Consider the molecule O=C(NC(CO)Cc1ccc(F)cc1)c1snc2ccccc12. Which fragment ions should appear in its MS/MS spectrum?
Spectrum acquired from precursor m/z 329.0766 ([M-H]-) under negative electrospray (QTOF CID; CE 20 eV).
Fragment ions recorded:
high (above 30% of base peak):
134.007 / 194.062
mid (5-30%):
84.009 / 285.086 / 329.078
low (below 5%):
210.076 / 250.105 / 284.094
CCS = 196.2
